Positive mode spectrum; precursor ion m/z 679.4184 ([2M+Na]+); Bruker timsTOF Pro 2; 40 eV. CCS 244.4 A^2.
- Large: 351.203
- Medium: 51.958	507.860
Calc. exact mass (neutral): 328.2151. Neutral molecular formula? C20H28N2O2.
